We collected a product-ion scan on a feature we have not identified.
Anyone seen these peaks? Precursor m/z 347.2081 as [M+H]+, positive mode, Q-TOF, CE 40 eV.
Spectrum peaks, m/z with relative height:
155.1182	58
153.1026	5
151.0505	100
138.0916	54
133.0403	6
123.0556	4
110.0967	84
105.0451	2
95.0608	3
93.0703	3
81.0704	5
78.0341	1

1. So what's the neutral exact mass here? 346.2005
2. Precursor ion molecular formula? C18H27N4O3+
3. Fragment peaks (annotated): 155.1182 C8H15N2O+, 151.0505 C7H7N2O2+, 110.0967 C7H12N+
4. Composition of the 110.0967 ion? C7H12N+
5. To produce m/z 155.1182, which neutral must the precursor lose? C10H12N2O2
6. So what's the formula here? C18H26N4O3
7. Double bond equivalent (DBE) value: 8
8. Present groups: amide; urea; pyridine; pyrrolidine
9. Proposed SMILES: C1CCC2CN(C(=O)Nc3cc(C)cnc3OC(C)C)CC12C(N)=O
10. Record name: rac-(3aR,6aR)-N2-[5-methyl-2-(propan-2-yloxy)pyridin-3-yl]-octahydrocyclopenta[c]pyrrole-2,3a-dicarboxamide
